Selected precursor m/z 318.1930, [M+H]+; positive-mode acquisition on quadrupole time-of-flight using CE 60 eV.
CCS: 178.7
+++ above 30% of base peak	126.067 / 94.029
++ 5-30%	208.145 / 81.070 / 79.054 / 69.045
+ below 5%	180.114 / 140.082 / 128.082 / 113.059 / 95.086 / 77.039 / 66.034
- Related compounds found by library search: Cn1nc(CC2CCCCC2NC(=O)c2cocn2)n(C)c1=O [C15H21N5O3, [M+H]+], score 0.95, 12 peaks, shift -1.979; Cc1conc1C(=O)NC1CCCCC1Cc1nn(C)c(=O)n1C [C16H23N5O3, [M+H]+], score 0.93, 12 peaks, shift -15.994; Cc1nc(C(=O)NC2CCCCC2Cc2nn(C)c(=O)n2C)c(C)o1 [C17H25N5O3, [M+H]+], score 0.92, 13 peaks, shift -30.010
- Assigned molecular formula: C16H23N5O2
- Tentative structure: Cn1nc(CC2CCCCC2NC(=O)c2ccc[nH]2)n(C)c1=O
